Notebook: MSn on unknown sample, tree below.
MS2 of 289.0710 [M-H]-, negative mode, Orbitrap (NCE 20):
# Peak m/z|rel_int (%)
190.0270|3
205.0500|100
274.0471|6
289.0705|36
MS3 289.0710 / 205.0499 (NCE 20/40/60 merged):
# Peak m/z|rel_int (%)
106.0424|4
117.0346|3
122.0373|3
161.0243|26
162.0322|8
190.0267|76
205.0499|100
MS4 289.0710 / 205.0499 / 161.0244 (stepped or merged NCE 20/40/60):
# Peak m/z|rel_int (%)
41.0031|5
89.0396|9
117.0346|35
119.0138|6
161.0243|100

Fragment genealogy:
C15H13O6-, minus C4H4O2 gives C11H9O4-, minus C2H4O gives C9H5O3-
Empirical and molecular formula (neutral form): C15H14O6
Compound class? Organoheterocyclic compounds > Naphthopyrans > Naphthopyranones
NPClassifier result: Polyketides; Naphthalenes
Proposed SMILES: COc1cc(O)cc2cc3c(c(O)c12)C(=O)CC(C)(O)O3
Compound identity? O8-Demethylfonsecin B
Best-documented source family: Trichocomaceae
